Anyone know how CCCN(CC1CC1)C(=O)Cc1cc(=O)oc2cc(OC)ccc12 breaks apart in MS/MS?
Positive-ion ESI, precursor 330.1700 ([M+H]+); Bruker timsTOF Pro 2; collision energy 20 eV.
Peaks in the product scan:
Faint (<5%): [72.0812 [C4H10N+]	112.1129 [C7H14N+]	189.0550 [C11H9O3+]	245.1174	288.1239 [C16H18NO4+]]
Moderate (5-30%): [98.0605 [C5H8NO+]	114.1286 [C7H16N+]	140.1078 [C8H14NO+]	191.0710 [C11H11O3+]	217.0498 [C12H9O4+]	276.1228 [C15H18NO4+]]
Intense (>30%): [330.1706 [C19H24NO4+]]
